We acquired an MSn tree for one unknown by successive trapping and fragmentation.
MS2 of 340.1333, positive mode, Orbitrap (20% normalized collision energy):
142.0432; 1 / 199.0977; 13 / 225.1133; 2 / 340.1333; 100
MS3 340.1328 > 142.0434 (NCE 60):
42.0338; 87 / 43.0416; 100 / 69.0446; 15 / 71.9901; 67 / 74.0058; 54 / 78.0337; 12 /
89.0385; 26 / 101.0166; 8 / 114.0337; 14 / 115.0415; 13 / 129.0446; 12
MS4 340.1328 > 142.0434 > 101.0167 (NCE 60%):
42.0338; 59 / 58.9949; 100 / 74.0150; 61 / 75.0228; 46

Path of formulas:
C16H18N7S+ -(C11H10N4)-> C5H8N3S+ -(C2H3N)-> C3H5N2S+
ADDUCT	[M+H]+
FORMULA	C16H17N7S
SMILES	Cc1nsc(N2CCN(c3ccc(-c4cccnc4)nn3)CC2)n1
